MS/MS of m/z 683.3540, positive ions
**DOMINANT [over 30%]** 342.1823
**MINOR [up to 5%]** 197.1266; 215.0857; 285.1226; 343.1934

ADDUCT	[2M+H]+
FORMULA	C19H23N3O3
FRAGMENTS	342.1823 C19H24N3O3+
SMILES	CCN1CCC2OCCN(C(=O)c3ocnc3-c3ccccc3)C2C1
INSTRUMENT	Bruker timsTOF Pro 2
COLLISION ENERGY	40 eV
CCS	249.0
